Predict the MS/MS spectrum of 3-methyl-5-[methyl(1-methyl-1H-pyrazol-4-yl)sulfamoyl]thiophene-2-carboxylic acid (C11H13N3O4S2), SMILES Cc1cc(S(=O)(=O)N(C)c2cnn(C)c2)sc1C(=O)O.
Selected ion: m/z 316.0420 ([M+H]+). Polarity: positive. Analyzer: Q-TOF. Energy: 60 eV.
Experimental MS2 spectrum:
peak_mz,Int.,label
68.048,2,
69.044,21,C3H5N2+
83.060,57,C4H7N2+
93.047,2,
95.026,5,
96.055,26,C4H6N3+
110.071,100,C5H8N3+
127.045,2,
149.066,2,
Ion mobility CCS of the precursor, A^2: 171.5
